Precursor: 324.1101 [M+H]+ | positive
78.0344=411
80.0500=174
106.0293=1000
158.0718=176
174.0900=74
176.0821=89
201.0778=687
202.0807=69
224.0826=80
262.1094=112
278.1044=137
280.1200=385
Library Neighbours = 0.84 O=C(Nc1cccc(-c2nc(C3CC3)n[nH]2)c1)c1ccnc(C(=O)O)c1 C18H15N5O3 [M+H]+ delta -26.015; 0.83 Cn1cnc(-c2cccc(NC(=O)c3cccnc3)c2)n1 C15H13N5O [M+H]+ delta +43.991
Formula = C16H13N5O3
Fragments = 280.1200 C15H14N5O+; 278.1044 C15H12N5O+; 262.1094 C15H12N5+; 201.0778 C10H9N4O+; 158.0718 C9H8N3+; 106.0293 C6H4NO+; 80.0500 C5H6N+; 78.0344 C5H4N+
Rdbe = 13
Groups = carboxylic acid; amide; benzene ring; pyridine
Smiles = Cc1nc(-c2cccc(NC(=O)c3ccc(C(=O)O)nc3)c2)n[nH]1
Instrument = Bruker timsTOF Pro 2
Collision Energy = 40 eV
Ccs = 184.2
